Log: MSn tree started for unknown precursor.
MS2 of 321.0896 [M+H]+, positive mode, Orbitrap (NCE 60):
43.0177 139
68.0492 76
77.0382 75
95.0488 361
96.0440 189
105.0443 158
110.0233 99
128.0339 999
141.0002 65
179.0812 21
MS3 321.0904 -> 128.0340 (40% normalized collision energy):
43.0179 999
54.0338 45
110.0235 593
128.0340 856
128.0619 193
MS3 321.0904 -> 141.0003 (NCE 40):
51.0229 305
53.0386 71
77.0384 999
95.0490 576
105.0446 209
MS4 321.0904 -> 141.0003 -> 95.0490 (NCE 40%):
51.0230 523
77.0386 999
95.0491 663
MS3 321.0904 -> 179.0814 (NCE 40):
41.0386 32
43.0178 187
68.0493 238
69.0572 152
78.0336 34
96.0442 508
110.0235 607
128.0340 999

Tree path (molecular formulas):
C15H17N2O4S+ -(C9H12N2O2)-> C6H5O2S+
C15H17N2O4S+ -(C6H6O2S)-> C9H11N2O2+
Which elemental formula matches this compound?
C15H16N2O4S
Predicted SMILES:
Cc1cc(C(=O)N2CCC(S(=O)(=O)c3ccccc3)C2)no1
